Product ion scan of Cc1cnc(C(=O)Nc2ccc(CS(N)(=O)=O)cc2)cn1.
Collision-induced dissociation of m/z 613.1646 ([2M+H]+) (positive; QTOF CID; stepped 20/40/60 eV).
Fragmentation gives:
strong (>30%): 226.0977 [C13H12N3O+]
medium (5-30%): 106.0669 227.0965
Ion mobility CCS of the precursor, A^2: 229.0
